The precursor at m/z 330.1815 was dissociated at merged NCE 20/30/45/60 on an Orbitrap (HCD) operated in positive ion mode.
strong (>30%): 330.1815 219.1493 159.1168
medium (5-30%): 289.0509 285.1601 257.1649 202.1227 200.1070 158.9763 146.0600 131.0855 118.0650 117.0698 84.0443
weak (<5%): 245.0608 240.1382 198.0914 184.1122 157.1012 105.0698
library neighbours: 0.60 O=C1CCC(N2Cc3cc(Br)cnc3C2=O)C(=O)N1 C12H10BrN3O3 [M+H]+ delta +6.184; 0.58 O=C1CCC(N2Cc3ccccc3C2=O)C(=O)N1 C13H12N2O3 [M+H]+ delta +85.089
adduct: [M+H]+
formula: C18H23N3O3
smiles: NCCCCCc1cccc2c1CN(C1CCC(=O)NC1=O)C2=O
name: Lenalidomide-C5-NH2
